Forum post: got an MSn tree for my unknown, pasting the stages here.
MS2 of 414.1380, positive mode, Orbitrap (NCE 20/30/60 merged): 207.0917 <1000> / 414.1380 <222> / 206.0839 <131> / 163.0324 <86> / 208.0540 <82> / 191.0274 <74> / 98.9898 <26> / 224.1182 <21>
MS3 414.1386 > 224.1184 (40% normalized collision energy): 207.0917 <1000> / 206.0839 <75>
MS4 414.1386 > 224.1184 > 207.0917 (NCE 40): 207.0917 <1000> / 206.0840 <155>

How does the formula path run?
C23H20N5OS+ -(C9H6N2OS)-> C14H14N3+ -(H3N)-> C14H11N2+
Precursor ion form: [M+H]+
What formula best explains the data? C23H19N5OS
Elucidated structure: O=C(Cc1csc(-n2cccc2)n1)NC(c1ccccc1)c1nc2ccccc2[nH]1
